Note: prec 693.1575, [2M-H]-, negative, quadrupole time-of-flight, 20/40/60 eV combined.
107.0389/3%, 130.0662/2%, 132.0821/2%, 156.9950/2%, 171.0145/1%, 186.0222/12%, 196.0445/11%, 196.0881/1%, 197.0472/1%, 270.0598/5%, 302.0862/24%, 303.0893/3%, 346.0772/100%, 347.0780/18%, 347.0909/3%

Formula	C17H17NO5S
Fragments	302.0862 C16H16NO3S-, 196.0445 C9H10NO2S-, 186.0222 C7H8NO3S-
Smiles	COc1ccc(C(=O)O)cc1S(=O)(=O)NCC1Cc2ccccc21
